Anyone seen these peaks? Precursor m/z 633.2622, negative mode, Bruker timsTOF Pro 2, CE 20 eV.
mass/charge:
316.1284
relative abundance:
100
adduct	[2M-H]-
formula	C14H18F3N3O2
precursor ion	C28H35F6N6O4-
